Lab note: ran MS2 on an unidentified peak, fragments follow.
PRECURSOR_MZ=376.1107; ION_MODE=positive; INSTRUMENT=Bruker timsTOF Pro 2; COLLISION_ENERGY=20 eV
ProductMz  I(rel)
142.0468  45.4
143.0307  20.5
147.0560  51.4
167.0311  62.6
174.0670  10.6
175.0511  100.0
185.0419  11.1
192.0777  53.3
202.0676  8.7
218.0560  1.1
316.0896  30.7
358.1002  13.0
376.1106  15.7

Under [M+H]+, neutral M equals 376.1107 - 1.0073 = 375.1034 Da.
Taking C18H15F2N3O4 from the 123 candidates at 10 ppm (+1.0 ppm error, RDBE 12).
Peak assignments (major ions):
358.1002 C18H14F2N3O3+, loss of water (H2O)
316.0896 C16H12F2N3O2+, loss of acetic acid (C2H4O2)
202.0676 C9H10F2NO2+, loss of C9H6N2O2
185.0419 C9H7F2O2+, loss of C9H9N3O2
167.0311 C9H5F2O+, loss of C9H11N3O3
142.0468 C7H6F2N+, loss of C11H10N2O4
Suggested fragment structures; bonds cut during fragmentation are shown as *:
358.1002 *C(=O)CC(NC(=O)Cn1c(=O)[nH]c2ccccc21)c1ccc(F)cc1F
316.0896 *C(NC(=O)Cn1c(=O)[nH]c2ccccc21)c1ccc(F)cc1F
202.0676 *NC(CC(=O)O)c1ccc(F)cc1F
185.0419 *C(CC(=O)O)c1ccc(F)cc1F
Structure: O=C(O)CC(NC(=O)Cn1c(=O)[nH]c2ccccc21)c1ccc(F)cc1F (C18H15F2N3O4).
